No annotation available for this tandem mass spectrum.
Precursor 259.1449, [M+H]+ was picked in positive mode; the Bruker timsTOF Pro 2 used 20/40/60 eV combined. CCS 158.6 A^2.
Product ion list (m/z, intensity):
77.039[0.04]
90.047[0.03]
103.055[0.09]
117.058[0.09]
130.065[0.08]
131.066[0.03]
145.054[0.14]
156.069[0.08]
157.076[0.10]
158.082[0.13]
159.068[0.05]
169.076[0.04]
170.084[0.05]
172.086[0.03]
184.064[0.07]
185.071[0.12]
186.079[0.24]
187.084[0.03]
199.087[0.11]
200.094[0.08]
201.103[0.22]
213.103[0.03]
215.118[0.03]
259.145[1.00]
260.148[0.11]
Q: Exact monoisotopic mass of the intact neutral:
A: 258.1368
Q: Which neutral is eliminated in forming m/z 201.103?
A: C3H6O
Q: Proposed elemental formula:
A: C15H18N2O2
Q: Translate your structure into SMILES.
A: COc1cccc2c(N3CCOC(C)C3)nccc12
